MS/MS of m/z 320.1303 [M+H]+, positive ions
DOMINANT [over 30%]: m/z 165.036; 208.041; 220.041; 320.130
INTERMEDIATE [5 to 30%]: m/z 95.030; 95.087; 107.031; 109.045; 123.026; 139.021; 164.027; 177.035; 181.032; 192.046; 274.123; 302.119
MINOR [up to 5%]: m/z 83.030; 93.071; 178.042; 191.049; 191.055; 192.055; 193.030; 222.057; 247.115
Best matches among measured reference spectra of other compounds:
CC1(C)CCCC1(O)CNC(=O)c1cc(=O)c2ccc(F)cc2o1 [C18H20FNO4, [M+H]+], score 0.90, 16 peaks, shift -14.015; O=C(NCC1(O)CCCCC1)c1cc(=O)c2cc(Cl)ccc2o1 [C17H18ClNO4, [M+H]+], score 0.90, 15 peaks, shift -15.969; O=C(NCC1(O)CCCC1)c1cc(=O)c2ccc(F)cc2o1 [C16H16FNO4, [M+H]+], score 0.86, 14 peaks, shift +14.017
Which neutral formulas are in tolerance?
C15H23F2NS2 (-3.1 ppm), C17H18FNO4 (+3.3 ppm), C13H17N7OS (+4.7 ppm); 42 CHNOPSFCl formulas within 10 ppm
Identify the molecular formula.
C17H18FNO4
Main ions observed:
220.041 C11H7FNO3+, 208.041 C10H7FNO3+, 165.036 C9H6FO2+
2D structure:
CC1CCCC1(O)CNC(=O)c1cc(=O)c2ccc(F)cc2o1
Which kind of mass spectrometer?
Bruker timsTOF Pro 2
Which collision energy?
20/40/60 eV combined
CCS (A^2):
273.7
